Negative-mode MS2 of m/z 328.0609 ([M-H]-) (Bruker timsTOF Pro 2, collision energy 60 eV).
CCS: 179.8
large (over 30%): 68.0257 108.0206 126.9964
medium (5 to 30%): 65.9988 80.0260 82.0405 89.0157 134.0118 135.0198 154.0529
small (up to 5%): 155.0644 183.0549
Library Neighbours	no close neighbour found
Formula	C15H12ClN5O2
Fragments	183.0549 C11H7N2O-; 154.0529 C10H6N2-; 135.0198 C6H3N2O2-; 126.9964 C6H4ClO-; 108.0206 C4H2N3O-; 82.0405 C3H4N3-; 80.0260 C3H2N3-; 68.0257 C2H2N3-
Groups	amide, benzene ring, pyridine, aryl chloride
Name	N-[2-(2-chlorophenoxy)pyridin-4-yl]-2-(1H-1,2,4-triazol-1-yl)acetamide
Smiles	O=C(Cn1cncn1)Nc1ccnc(Oc2ccccc2Cl)c1
